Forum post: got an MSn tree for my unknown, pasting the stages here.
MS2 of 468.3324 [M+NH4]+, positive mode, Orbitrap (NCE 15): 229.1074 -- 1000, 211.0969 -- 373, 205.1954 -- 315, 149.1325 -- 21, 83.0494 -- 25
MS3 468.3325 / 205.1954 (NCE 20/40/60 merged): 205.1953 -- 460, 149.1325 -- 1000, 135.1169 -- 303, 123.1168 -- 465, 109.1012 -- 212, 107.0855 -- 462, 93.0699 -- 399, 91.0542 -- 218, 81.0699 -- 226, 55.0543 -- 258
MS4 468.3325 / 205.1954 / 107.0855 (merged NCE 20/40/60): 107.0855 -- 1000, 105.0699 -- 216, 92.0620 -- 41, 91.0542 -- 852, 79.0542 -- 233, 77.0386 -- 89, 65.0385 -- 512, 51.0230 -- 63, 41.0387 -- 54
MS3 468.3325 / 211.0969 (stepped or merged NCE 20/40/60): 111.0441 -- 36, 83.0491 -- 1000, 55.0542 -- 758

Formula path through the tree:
C26H46NO6+, minus C11H21NO6 gives C15H25+, minus C7H14 gives C8H11+
C26H46NO6+, minus C15H31NO2 gives C11H15O4+
What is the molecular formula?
C26H42O6
What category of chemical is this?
Sesquiterpenoids
Give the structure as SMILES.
C1C2C(=C)CCCC2(C)CCC1C(C)(C)OC1OC(C)C(O)C(O)C1OC(=O)C(C)=CC
